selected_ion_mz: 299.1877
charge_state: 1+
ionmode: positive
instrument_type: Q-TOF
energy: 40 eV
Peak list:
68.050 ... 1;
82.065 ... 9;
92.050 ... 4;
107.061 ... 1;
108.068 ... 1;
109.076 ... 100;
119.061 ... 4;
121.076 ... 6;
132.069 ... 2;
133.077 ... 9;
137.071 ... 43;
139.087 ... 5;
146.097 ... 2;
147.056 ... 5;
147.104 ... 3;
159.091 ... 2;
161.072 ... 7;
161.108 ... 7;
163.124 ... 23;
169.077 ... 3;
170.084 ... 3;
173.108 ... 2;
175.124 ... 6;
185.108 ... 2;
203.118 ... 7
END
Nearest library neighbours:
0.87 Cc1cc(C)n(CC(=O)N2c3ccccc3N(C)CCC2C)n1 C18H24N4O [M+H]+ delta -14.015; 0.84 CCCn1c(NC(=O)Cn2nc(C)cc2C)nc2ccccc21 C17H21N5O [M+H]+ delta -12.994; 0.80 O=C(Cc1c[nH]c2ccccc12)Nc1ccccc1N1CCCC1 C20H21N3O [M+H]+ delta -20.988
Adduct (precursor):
[M+H]+
Predicted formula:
C17H22N4O
Peak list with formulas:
163.124 C10H15N2+; 137.071 C7H9N2O+; 109.076 C6H9N2+
Structure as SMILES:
Cc1cc(C)n(CC(=O)Nc2ccccc2N2CCCC2)n1
